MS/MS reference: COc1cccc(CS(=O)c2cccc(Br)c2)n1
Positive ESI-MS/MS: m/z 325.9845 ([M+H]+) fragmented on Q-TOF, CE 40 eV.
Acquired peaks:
+++ [>30%]: 123.0686 [C7H9NO+]
++ [5-30%]: 108.0452 [C6H6NO+],91.0427 [C6H5N+],80.0502 [C5H6N+]
Ion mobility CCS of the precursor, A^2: 157.4
